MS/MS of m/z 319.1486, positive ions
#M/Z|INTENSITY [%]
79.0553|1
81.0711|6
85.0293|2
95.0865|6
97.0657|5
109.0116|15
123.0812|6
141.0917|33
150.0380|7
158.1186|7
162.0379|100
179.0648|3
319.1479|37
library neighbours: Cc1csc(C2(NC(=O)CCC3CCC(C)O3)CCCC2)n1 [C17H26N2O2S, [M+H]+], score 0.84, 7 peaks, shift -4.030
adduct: [M+H]+
neutral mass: 318.1402
formula: C17H22N2O2S
precursor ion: C17H23N2O2S+
fragments: 162.0379 C9H8NS+; 158.1186 C8H16NO2+; 150.0380 C8H8NS+; 141.0917 C8H13O2+; 123.0812 C8H11O+; 97.0657 C6H9O+; 95.0865 C7H11+; 81.0711 C6H9+
rdbe: 8
groups: amide; benzene ring; thiazole
smiles: O=C(CCC1CCCCO1)NCCc1nc2ccccc2s1
name: N-[2-(1,3-benzothiazol-2-yl)ethyl]-3-(oxan-2-yl)propanamide
instrument: Bruker timsTOF Pro 2
collision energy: stepped 20/40/60 eV
ccs: 176.5
